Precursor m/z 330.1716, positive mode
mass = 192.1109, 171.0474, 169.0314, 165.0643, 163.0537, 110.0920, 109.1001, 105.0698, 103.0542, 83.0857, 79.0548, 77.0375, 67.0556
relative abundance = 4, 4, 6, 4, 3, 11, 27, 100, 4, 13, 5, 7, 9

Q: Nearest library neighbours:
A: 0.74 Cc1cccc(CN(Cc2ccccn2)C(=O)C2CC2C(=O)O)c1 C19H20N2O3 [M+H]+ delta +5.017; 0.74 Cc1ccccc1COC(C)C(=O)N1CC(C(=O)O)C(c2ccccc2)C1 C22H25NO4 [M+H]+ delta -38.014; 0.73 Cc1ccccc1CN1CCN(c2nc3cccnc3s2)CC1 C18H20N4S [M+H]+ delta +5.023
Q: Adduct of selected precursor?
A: [M+H]+
Q: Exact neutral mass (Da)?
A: 329.1661
Q: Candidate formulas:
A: C9H24FN7O3S (-0.6 ppm), C16H27NO4S (-5.3 ppm), C13H24N5O3P (+8.0 ppm); 35 CHNOPSFCl formulas within 10 ppm
Q: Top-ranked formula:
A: C16H27NO4S
Q: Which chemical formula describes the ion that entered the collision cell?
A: C16H28NO4S+
Q: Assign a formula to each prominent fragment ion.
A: 109.1001 C8H13+; 105.0698 C8H9+; 83.0857 C6H11+
Q: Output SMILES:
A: Cc1ccc(C)c(S(=O)(=O)NC(CO)CC(O)C(C)(C)C)c1
Q: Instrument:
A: Bruker timsTOF Pro 2
Q: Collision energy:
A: 40 eV
Q: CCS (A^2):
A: 177.6
